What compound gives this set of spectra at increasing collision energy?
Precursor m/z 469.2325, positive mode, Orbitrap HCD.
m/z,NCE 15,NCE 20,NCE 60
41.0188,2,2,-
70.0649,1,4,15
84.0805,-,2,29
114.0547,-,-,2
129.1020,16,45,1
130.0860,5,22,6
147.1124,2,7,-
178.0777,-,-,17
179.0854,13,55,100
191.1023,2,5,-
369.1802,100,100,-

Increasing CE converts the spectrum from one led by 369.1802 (C21H25N2O4+) to one led by 179.0854 (C14H11+).
- Selected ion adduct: [M+H]+
- Peak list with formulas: 369.1802 C21H25N2O4+; 179.0854 C14H11+; 178.0777 C14H10+; 130.0860 C6H12NO2+; 129.1020 C6H13N2O+; 84.0805 C5H10N+; 70.0649 C4H8N+
- Which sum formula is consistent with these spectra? C26H32N2O6
- What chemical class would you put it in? Benzenoids / Fluorenes
- Suggested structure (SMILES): c1cccc2c1C(COC(=O)N(C)C(CCCNC(=O)OC(C)(C)C)C(=O)O)c1ccccc1-2
- Which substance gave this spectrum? Fmoc-N-Me-Orn(Boc)-OH
